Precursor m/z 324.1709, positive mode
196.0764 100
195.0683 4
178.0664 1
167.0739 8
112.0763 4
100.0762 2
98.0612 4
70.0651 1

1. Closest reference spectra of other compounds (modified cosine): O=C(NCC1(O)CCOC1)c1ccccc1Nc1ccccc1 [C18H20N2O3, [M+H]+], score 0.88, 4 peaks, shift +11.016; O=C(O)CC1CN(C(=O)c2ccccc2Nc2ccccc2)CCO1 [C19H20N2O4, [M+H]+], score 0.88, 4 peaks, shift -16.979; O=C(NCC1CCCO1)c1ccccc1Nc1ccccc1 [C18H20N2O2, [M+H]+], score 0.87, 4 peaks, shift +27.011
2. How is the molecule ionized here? [M+H]+
3. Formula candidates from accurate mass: C19H21N3O2 (+0.8 ppm), C12H21N9S (-1.4 ppm), C9H19F2N9O2 (+2.0 ppm), C18H26ClNO2 (-4.9 ppm); 29 CHNOPSFCl formulas within 10 ppm
4. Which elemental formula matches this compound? C19H21N3O2
5. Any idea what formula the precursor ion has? C19H22N3O2+
6. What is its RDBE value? 11
7. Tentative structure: O=C(NC1COC2(CNC2)C1)c1ccccc1Nc1ccccc1
8. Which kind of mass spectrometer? Bruker timsTOF Pro 2
9. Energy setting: 40 eV
10. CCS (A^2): 148.3
